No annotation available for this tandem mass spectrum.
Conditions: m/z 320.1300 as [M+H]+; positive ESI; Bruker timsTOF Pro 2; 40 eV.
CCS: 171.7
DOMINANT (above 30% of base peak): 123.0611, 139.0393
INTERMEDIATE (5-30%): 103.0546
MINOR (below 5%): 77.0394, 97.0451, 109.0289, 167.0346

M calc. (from [M+H]+): 320.1300 - 1.0073 = 319.1227 Da
Accurate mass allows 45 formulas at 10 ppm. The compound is C17H18FNO4 (+2.3 ppm, 9 rings plus double bonds).
How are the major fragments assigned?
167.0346 C8H7O4+, loss of C9H12FN
139.0393 C7H7O3+, loss of C10H12FNO
123.0611 C8H8F+, loss of C9H11NO4
103.0546 C8H7+, loss of C9H12FNO4
Bond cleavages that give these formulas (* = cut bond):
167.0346 *C(=O)COc1c(C)occc1=O
139.0393 *COc1c(C)occc1=O
123.0611 *Cc1ccc(F)cc1C
103.0546 *Cc1ccc(*)cc1C
Candidate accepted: Cc1cc(F)ccc1CN(C)C(=O)COc1c(C)occc1=O, C17H18FNO4.
